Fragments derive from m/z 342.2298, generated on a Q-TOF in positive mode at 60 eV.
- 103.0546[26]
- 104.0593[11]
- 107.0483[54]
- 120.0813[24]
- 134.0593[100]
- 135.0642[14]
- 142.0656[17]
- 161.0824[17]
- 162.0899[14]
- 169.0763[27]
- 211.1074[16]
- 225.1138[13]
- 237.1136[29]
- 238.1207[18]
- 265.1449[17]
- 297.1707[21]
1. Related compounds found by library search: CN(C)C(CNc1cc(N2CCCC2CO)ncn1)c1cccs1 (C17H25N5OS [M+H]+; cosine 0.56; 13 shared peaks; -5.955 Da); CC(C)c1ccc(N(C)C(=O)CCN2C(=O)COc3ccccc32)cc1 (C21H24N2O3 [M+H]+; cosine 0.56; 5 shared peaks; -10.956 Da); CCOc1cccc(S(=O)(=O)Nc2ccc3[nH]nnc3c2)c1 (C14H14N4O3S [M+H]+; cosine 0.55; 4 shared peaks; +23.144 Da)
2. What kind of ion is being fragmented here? [M+H]+
3. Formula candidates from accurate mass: C16H28FN5O2 (-0.5 ppm), C19H27N5O (+2.8 ppm), C14H27F4N5 (+6.6 ppm), C18H31NO5 (+6.7 ppm), C16H33F2NO2S (+7.4 ppm); 17 CHNOPSFCl formulas within 10 ppm
4. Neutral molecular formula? C19H27N5O
5. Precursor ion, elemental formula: C19H28N5O+
6. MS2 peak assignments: 297.1707 C17H21N4O+, 265.1449 C16H17N4+, 237.1136 C14H13N4+, 225.1138 C13H13N4+, 161.0824 C8H9N4+, 120.0813 C8H10N+, 103.0546 C8H7+
7. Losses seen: C2H7N (dimethylamine or ethylamine) to 297.1707
8. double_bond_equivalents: 9
9. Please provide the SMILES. CN(C)C(CNc1cc(N2CCCC2CO)ncn1)c1ccccc1
